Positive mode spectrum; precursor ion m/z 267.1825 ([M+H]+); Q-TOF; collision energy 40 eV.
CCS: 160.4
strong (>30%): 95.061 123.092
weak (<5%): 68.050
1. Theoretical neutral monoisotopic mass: 266.1743
2. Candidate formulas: C10H23FN4O3 (-0.7 ppm), C13H22N4O2 (+3.6 ppm), C12H26O6 (+8.6 ppm); 7 CHNOPSFCl formulas within 10 ppm
3. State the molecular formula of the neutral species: C13H22N4O2
4. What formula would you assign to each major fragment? 123.092 C7H11N2+; 95.061 C5H7N2+; 68.050 C4H6N+
5. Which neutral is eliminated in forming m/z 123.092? C6H12N2O2
6. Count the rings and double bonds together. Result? 5
7. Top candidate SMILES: C(C)n1cc(CCN2CCOC(C)C2C(N)=O)cn1
